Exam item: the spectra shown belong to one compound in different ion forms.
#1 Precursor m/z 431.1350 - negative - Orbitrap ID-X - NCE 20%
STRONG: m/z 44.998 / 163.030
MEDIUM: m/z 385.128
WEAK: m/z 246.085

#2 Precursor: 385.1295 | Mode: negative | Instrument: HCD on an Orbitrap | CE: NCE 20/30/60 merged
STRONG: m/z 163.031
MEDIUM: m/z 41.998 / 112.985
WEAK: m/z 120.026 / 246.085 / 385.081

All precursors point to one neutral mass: 386.1368 from 431.1350 as [M+HCOO]-, 386.1368 from 385.1295 as [M-H]-.
1. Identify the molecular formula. C17H18F4N4O2
2. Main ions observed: from the [M+HCOO]- precursor, 385.128 C17H17F4N4O2-
3. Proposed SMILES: O=C(NCC(F)(F)F)C1CCN(Cc2noc(-c3ccc(F)cc3)n2)CC1
4. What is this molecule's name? 1-{[5-(4-fluorophenyl)-1,2,4-oxadiazol-3-yl]methyl}-N-(2,2,2-trifluoroethyl)piperidine-4-carboxamide
